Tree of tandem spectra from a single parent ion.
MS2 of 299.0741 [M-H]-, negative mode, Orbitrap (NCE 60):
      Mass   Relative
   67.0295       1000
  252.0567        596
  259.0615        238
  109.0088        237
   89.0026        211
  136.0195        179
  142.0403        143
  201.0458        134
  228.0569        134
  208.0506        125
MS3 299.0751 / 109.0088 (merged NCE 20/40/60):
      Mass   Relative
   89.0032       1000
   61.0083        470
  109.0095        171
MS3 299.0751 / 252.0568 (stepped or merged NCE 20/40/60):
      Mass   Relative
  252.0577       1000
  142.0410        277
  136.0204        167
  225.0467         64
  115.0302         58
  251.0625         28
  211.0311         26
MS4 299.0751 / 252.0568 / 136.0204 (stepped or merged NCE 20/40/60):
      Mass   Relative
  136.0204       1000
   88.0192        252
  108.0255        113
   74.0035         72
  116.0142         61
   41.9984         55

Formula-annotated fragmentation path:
C15H9F2N4O-, minus CH2FN gives C14H7FN3O-, minus C7H4N2 gives C7H3FNO-
Elemental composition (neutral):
C15H10F2N4O
Any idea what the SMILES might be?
O=C(Nc1cc(F)ccc1F)c1ccc(-n2cccn2)nc1
